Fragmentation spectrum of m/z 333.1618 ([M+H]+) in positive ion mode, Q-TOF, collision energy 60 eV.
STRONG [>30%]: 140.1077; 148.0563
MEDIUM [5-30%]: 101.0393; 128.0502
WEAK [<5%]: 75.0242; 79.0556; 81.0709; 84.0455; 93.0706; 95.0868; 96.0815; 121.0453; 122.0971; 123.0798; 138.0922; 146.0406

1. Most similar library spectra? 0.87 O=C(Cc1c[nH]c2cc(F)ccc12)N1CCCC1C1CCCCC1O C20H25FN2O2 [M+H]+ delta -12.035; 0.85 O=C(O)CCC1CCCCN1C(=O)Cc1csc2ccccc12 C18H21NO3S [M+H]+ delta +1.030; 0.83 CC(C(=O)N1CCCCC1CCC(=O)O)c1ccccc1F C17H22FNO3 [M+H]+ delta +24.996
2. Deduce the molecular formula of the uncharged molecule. C18H21FN2O3
3. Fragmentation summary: 148.0563 C9H7FN+; 146.0406 C9H5FN+; 140.1077 C8H14NO+
4. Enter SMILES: O=C(O)CCC1CCCCN1C(=O)Cc1c[nH]c2cc(F)ccc12
